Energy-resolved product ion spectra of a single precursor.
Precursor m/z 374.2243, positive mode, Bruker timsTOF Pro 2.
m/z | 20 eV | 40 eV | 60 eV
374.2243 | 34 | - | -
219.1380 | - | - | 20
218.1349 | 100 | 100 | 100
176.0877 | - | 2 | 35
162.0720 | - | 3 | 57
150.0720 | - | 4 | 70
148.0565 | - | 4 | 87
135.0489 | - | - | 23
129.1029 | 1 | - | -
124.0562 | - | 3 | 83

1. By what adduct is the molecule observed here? [M+H]+
2. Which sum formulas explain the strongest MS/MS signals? 218.1349 C14H17FN+; 176.0877 C11H11FN+; 162.0720 C10H9FN+; 150.0720 C9H9FN+; 148.0565 C9H7FN+; 135.0489 C8H6FN+; 124.0562 C7H7FN+
3. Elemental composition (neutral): C21H28FN3O2
4. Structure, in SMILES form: CC(C(=O)N1CCCC(C(N)=O)C1)N1CC2(CCCC2)c2c(F)cccc21
